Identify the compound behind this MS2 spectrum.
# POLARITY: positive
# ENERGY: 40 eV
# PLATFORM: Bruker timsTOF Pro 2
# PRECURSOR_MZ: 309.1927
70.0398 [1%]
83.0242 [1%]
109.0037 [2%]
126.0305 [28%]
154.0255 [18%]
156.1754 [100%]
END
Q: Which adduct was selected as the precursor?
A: [M+H]+
Q: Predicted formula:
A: C15H24N4O3
Q: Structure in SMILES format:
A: CC(C)CCC1CCN(C(=O)c2[nH]c(=O)[nH]c(=O)c2N)CC1
Q: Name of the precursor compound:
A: 5-amino-6-[4-(3-methylbutyl)piperidine-1-carbonyl]-1,2,3,4-tetrahydropyrimidine-2,4-dione
